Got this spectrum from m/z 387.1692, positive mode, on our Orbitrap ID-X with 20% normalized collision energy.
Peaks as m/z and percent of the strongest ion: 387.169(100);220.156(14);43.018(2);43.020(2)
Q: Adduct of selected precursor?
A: [M+H]+
Q: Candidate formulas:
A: C10H24F5N6O2P (+0.2 ppm), C18H23N6O2P (-0.2 ppm), C19H23ClN6O (-0.7 ppm), C15H32FN2O2PS2 (-2.0 ppm); 53 CHNOPSFCl formulas within 5 ppm
Q: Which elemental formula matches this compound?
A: C19H23ClN6O
Q: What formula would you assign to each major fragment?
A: 220.156 C11H18N5+
Q: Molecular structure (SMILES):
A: Cc1cc(Cl)ccc1NC(=O)N1CCN(C2=CC3=NC(C)CN3C=N2)CC1
Q: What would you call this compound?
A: N-(4-CHLORO-2-METHYLPHENYL)-4-{2-METHYL-2H,3H-IMIDAZO[1,2-C]PYRIMIDIN-7-YL}PIPERAZINE-1-CARBOXAMIDE
